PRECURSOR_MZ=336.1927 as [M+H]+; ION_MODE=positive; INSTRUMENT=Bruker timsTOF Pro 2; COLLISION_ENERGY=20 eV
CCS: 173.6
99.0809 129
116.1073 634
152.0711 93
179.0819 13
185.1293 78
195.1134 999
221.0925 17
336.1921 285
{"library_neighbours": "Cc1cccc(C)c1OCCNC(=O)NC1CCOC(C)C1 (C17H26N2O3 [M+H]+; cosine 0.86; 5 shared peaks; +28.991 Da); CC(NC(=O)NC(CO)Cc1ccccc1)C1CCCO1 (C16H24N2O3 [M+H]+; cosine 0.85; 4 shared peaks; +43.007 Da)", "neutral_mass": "335.1845", "formula": "C17H25N3O4", "fragments": "195.1134 C10H15N2O2+, 185.1293 C9H17N2O2+, 152.0711 C8H10NO2+, 116.1073 C6H14NO+, 99.0809 C6H11O+", "smiles": "CC(=O)Nc1cccc(OCCNC(=O)NC(C)C2CCCO2)c1"}
